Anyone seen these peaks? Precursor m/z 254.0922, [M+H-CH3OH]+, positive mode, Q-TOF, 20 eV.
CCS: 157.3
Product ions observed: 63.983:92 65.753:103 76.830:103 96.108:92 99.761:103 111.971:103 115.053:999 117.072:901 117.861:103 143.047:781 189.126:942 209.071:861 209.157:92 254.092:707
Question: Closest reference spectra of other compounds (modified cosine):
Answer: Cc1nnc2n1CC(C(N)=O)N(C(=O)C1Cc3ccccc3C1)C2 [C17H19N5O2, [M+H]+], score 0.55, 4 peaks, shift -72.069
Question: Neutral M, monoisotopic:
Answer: 285.1113
Question: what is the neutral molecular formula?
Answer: C15H15N3O3
Question: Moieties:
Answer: ester; amide; methoxy; benzene ring; pyrazole
Question: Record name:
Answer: methyl 4-(2,3-dihydro-1H-indene-1-amido)-1H-pyrazole-3-carboxylate
Question: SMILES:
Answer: O(C)C(=O)c1n[nH]cc1NC(=O)C1CCc2ccccc21
